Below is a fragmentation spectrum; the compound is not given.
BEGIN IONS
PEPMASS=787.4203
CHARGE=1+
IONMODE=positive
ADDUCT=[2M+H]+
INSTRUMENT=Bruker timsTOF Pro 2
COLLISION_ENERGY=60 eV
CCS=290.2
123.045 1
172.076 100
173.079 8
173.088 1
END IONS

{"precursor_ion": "C46H55N6O6+", "formula": "C23H27N3O3", "rdbe": "12", "groups": "amide, benzene ring, indole, piperidine, furan", "smiles": "CCn1cc(C(=O)N2CCC(NC(=O)c3cc(C)oc3C)CC2)c2ccccc21"}
